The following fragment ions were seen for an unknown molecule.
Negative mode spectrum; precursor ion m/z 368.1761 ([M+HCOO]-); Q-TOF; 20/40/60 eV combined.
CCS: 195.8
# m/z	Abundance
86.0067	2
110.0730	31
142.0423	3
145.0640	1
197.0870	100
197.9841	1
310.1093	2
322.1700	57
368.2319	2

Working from [M+HCOO]-: M = 368.1761 - 44.9982 = 323.1779 Da.
Of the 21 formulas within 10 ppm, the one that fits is C15H25N5OS (-0.3 ppm, RDBE 6).
Explaining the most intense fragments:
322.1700 C15H24N5OS-, loss of formic acid from the adduct (CH2O2)
197.0870 C8H13N4S-, loss of C8H13NO3
110.0730 C5H8N3-, loss of C11H18N2O3S
Which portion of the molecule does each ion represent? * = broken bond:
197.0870 *N1CCN(c2nc(CC)ns2)CC1
It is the C15H25N5OS compound drawn as C(=O)(NC1CCCC1C)N1CCN(c2nc(CC)ns2)CC1.
